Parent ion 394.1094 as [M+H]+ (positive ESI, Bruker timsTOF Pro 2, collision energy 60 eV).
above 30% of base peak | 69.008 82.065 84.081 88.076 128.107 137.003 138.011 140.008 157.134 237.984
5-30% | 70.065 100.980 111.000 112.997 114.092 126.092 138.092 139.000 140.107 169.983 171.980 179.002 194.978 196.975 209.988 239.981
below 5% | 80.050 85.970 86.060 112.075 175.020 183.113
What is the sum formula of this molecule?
C17H20ClN5O2S
Which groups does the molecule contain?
tertiary amine, urea, benzene ring, piperidine, morpholine, aryl chloride
Annotation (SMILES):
CN1CCOC2CCN(C(=O)Nc3nnc(-c4cccc(Cl)c4)s3)CC21
